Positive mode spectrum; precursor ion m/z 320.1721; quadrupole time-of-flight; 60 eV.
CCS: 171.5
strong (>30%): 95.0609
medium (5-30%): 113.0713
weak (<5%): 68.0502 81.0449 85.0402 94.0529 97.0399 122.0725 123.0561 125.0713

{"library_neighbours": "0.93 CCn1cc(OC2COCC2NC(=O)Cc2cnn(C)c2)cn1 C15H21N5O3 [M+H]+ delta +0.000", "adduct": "[M+H]+", "neutral_mass": "319.1644", "formula": "C15H21N5O3", "fragments": "123.0561 C6H7N2O+; 113.0713 C5H9N2O+; 95.0609 C5H7N2+; 85.0402 C3H5N2O+", "smiles": "CCn1cc(OC2COCC2NC(=O)Cc2ccn(C)n2)cn1"}
